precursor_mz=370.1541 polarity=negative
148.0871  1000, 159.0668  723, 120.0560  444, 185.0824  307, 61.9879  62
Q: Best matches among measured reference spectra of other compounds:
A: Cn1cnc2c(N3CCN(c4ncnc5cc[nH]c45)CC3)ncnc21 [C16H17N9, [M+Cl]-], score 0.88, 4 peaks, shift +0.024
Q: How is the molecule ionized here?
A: [M+Cl]-
Q: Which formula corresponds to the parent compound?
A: C18H21N7
Q: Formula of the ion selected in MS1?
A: C18H21ClN7-
Q: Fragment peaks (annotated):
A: 185.0824 C10H9N4-, 159.0668 C8H7N4-, 148.0871 C8H10N3-, 120.0560 C6H6N3-
Q: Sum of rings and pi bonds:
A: 12
Q: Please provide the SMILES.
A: c1nc(C2CCC2)cc(N2CCN(c3ncnc4cc[nH]c34)CC2)n1
Q: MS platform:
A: Orbitrap ID-X
Q: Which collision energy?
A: NCE 60
